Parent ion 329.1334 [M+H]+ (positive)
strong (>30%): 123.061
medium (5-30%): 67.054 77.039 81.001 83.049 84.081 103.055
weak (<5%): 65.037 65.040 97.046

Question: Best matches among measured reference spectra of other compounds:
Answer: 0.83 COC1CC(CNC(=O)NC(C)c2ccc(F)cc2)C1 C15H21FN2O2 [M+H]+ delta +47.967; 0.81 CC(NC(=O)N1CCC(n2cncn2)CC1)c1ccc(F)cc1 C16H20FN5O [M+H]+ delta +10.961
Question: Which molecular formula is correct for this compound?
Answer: C15H21FN2O3S
Question: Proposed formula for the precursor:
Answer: C15H22FN2O3S+
Question: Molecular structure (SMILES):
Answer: Cc1ccc(CNC(=O)NCC2(CS(C)(=O)=O)CC2)cc1F
Question: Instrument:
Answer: Bruker timsTOF Pro 2
Question: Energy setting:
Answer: 60 eV
Question: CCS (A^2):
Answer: 171.4
